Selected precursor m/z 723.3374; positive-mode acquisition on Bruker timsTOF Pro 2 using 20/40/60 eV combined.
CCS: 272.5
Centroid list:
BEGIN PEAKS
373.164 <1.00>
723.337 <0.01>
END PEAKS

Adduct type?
[2M+Na]+
Exact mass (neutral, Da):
350.1743
MolecularFormula:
C20H22N4O2
Top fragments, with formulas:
373.164 C20H22N4NaO2+
